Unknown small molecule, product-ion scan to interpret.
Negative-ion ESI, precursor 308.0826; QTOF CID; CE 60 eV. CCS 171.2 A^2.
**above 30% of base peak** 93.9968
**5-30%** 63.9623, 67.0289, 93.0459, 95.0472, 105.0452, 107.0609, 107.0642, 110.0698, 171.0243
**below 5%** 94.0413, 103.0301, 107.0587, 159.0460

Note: [M-H]- assumed; M = 308.0826 + 1.0073 = 309.0899 Da.
50 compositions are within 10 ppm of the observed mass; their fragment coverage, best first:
C12H15N5O3S +1.0 ppm, 100%
C9H16FN5O4S -2.7 ppm, 100%
C10H20N3O4PS -4.3 ppm, 95%
Fragment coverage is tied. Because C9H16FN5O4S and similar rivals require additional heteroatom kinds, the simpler C12H15N5O3S is chosen (+1.0 ppm; RDBE 8).
Fragment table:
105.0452 C6H5N2-, loss of C6H9N3O3S
93.9968 CH4NO2S-, loss of C11H10N4O
93.0459 C5H5N2-, loss of C7H9N3O3S
67.0289 C3H3N2-, loss of C9H11N3O3S
63.9623 O2S-, loss of C12H14N5O
Which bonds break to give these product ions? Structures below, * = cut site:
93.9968 *S(=O)(=O)NC
93.0459 *C(C)c1cc[nH]n1
67.0289 *c1cc[nH]n1
Pretty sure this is 6-(methylsulfamoyl)-N-[1-(1H-pyrazol-3-yl)ethyl]pyridine-3-carboxamide, C12H15N5O3S, SMILES CNS(=O)(=O)c1ccc(C(=O)NC(C)c2cc[nH]n2)cn1.
